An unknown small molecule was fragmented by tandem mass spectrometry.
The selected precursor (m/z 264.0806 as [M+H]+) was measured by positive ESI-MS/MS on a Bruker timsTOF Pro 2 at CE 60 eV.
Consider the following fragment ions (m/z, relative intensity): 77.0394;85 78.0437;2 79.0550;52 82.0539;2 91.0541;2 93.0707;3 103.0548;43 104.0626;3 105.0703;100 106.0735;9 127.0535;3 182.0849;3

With [M+H]+ as the ion type, we get M = 264.0806 - 1.0073 = 263.0733.
29 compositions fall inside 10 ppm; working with C12H13N3O2S (+1.8 ppm; RDBE 8).
Proposed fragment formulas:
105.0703 C8H9+, loss of C4H5N3O2S
103.0548 C8H7+, loss of C4H7N3O2S
93.0707 C7H9+, loss of C5H5N3O2S
79.0550 C6H7+, loss of C6H7N3O2S
77.0394 C6H5+, loss of C6H9N3O2S; phenyl
Substructure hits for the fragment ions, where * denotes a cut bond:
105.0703 *Cc1cccc(C)c1
103.0548 *Cc1cccc(C)c1
93.0707 *c1cccc(C)c1
79.0550 *c1cccc(*)c1
All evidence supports C12H13N3O2S with the connectivity Cc1cccc(CS(=O)(=O)Nc2cnccn2)c1.
